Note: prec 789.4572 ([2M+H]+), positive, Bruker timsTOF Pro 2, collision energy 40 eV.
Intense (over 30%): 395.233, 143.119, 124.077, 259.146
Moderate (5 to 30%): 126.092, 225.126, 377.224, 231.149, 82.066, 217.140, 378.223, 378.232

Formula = C24H30N2O3
Precursor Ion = C48H61N4O6+
Fragments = 395.233 C24H31N2O3+, 143.119 C7H15N2O+, 124.077 C7H10NO+
Rdbe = 11
Smiles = CC(=O)N1CCC(NC(=O)C(Oc2cccc(C(C)C)c2)c2ccccc2)CC1
